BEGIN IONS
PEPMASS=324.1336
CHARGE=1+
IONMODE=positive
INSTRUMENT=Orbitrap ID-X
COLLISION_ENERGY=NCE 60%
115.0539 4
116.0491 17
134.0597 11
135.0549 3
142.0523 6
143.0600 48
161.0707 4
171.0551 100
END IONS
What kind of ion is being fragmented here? [M+H]+
Identify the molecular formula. C18H17N3O3
Structure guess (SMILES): COc1ccc(NC(=O)c2ccc(-n3cccn3)cc2)c(OC)c1
